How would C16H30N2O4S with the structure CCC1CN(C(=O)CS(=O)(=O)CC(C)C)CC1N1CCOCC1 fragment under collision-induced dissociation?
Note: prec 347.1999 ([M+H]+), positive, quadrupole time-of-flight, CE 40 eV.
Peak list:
mz=347.1998 | intensity=10 | assignment=C16H31N2O4S+
mz=291.1382 | intensity=11 | assignment=C12H23N2O4S+
mz=260.1322 | intensity=7 | assignment=C12H22NO3S+
mz=185.1653 | intensity=8 | assignment=C10H21N2O+
mz=183.1497 | intensity=4 | assignment=C10H19N2O+
mz=170.1052 | intensity=6 | assignment=C8H14N2O2+
mz=168.1386 | intensity=9 | assignment=C10H18NO+
mz=139.0997 | intensity=15 | assignment=C8H13NO+
mz=110.0603 | intensity=16 | assignment=C6H8NO+
mz=100.0760 | intensity=9 | assignment=C5H10NO+
mz=98.0968 | intensity=100 | assignment=C6H12N+
mz=88.0761 | intensity=11 | assignment=C4H10NO+
Collision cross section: 176.8
